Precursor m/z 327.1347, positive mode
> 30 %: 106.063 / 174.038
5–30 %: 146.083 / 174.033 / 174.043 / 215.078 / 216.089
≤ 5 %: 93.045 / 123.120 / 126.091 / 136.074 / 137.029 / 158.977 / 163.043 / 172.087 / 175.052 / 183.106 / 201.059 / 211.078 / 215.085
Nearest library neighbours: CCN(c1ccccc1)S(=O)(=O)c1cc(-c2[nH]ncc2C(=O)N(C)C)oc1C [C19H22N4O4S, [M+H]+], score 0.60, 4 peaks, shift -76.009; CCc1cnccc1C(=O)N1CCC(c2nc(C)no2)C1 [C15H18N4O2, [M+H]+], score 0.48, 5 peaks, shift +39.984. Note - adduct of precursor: [M+Na]+. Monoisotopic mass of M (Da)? 304.1457. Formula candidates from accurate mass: C13H24N2O4S (-0.7 ppm), C11H18F2N6O2 (-1.5 ppm), C13H22ClFN4O (-3.7 ppm), C16H23F3S (-5.8 ppm); 30 CHNOPSFCl formulas within 10 ppm. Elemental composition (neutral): C13H24N2O4S. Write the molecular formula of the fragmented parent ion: C13H24N2NaO4S+. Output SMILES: CN(C1CCCCC1)S(=O)(=O)N(CC(=O)O)CC1CC1. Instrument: Bruker timsTOF Pro 2. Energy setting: 40 eV. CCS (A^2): 176.6.
